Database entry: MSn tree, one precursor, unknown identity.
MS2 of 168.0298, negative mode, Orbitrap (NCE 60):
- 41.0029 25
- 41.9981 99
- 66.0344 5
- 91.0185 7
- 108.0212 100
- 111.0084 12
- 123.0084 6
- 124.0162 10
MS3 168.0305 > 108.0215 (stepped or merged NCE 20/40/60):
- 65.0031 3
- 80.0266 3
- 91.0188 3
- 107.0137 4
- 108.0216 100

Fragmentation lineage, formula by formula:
C7H6NO4- -(CH2NO2)-> C6H4O2-
State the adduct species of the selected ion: [M-H]-
What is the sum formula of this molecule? C7H7NO4
What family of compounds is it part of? Benzenoids > Benzene and substituted derivatives > Benzoic acids and derivatives
Resolved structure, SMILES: O=C(NO)c1ccc(O)c(O)c1
Best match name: Didox
